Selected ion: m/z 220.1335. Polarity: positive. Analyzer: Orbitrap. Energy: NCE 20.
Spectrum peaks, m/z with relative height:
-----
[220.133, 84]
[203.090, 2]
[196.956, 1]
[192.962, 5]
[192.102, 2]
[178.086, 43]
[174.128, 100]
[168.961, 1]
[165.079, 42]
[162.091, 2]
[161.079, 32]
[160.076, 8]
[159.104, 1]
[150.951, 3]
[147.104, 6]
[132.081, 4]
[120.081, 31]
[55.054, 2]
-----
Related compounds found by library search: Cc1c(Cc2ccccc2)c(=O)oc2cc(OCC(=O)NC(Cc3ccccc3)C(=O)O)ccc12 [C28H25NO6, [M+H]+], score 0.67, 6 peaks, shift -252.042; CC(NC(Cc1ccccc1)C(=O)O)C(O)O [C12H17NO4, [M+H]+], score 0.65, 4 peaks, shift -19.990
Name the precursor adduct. [M+H]+
What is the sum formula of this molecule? C13H17NO2
Which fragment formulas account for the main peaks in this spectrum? 178.086 C10H12NO2+, 174.128 C12H16N+, 165.079 C9H11NO2+
What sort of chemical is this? Phenylpropanoids and polyketides / Phenylpropanoic acids
Functional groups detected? carboxylic acid; aniline nitrogen; benzene ring
What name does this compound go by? alminoprofen
SMILES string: C=C(C)CNc1ccc(C(C)C(=O)O)cc1
